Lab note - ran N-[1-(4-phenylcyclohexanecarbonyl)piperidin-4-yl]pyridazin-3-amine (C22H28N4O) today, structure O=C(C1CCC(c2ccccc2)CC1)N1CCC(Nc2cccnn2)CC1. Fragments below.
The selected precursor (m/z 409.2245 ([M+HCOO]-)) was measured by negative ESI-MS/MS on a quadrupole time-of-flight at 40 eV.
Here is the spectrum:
94.039:3[C4H4N3-] 94.045:5 95.039:3 148.089:7[C8H10N3-] 175.096:4 177.115:100[C9H13N4-] 202.125:6[C13H16NO-] 363.219:80[C22H27N4O-]
